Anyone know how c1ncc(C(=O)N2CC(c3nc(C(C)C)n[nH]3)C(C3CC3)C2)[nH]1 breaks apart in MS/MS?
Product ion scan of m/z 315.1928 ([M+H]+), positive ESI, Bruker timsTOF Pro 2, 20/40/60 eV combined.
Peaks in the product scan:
large [>30%]: 95.0247 192.1504 221.1771 315.1935 | medium [5-30%]: 112.0877 138.1033 150.1034 | small [<5%]: 110.0973 125.0954 162.1032 164.1188 176.1192 178.1346 190.1347 204.1505 247.1560
